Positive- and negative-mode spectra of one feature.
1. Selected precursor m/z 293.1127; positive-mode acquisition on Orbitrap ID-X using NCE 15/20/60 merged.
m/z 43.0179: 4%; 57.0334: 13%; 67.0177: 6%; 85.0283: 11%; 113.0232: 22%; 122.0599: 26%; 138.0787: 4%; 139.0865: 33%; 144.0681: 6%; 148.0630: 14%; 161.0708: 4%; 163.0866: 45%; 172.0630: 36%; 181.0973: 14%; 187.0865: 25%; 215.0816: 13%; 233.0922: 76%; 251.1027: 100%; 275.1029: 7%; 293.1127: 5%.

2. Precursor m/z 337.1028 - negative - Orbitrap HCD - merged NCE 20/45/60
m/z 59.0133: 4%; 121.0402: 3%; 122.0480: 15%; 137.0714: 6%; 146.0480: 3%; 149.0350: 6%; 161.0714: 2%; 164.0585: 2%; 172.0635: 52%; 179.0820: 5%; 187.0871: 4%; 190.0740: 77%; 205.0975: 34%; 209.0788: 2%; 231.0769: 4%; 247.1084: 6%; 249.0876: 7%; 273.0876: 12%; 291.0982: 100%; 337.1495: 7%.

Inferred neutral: 292.1054 from 293.1127 as [M+H]+; 292.1046 from 337.1028 as [M+HCOO]-
Question: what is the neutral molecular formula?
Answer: C14H16N2O5
Question: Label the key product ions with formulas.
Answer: from the [M+H]+ precursor, 251.1027 C12H15N2O4+, 233.0922 C12H13N2O3+, 172.0630 C10H8N2O+, 163.0866 C9H11N2O+, 139.0865 C7H11N2O+
Question: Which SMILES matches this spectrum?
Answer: c1(OC)ccc(NC(C)=O)c(NC(=O)C2CC2C(=O)O)c1
